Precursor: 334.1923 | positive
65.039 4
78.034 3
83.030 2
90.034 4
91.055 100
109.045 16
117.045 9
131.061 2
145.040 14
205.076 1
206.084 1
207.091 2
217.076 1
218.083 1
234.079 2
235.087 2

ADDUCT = [M+H]+
CANDIDATE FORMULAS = C19H28NO2P (-2.2 ppm), C21H23N3O (+2.7 ppm), C8H25F2N9OS (-6.2 ppm), C10H25F2N5O5 (+7.9 ppm); 26 CHNOPSFCl formulas within 10 ppm
FORMULA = C21H23N3O
DIAGNOSTIC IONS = 91.055 = benzyl/tropylium
RDBE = 12
GROUPS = amide, benzene ring, pyridine, imidazole
SMILES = O=C(c1cn2ccccc2n1)N(Cc1ccccc1)C1CCCCC1
INSTRUMENT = Bruker timsTOF Pro 2
COLLISION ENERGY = 60 eV
CCS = 184.8
